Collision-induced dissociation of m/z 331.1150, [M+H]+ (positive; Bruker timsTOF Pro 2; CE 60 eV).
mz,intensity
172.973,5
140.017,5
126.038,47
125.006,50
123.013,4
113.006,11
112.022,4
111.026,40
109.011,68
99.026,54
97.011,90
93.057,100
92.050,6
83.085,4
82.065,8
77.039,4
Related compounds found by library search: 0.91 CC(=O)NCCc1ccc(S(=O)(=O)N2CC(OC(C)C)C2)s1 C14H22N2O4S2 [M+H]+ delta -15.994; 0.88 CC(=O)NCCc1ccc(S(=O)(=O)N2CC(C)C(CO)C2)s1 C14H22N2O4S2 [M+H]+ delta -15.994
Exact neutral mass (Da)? 330.1072
Possible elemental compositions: C12H22ClF2N2O2P (+0.5 ppm), C14H22N2O3S2 (+1.6 ppm), C10H24ClN4O2PS (+9.4 ppm); 70 CHNOPSFCl formulas within 10 ppm
Formula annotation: C14H22N2O3S2
Peak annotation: 109.011 C6H5S+, 99.026 C5H7S+, 97.011 C5H5S+
Predicted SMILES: CC(=O)NCCc1ccc(S(=O)(=O)NCC2CCCC2)s1
